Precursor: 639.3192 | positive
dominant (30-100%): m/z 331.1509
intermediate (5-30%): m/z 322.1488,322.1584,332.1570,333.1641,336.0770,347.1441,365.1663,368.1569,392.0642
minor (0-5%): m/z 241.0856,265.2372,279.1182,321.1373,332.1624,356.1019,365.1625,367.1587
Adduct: [2M+Na]+
Formula: C18H20N4O
Fragments: 331.1509 C18H20N4NaO+
Instrument: Bruker timsTOF Pro 2
Collision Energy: stepped 20/40/60 eV
Ccs: 256.6
